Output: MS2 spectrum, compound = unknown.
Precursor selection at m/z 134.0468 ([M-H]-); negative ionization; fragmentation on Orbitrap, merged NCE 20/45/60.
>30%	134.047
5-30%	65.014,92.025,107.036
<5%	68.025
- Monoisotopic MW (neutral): 135.0545
- Ion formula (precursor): C5H4N5-
- Give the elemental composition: C5H5N5
- Rings/DBs: 6
- What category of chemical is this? Imidazopyrimidines / Purines and purine derivatives
- Natural-product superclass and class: Alkaloids / Pseudoalkaloids
- Functional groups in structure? imidazole; pyrimidine
- What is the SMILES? Nc1ncnc2nc[nH]c12
- What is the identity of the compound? adenine
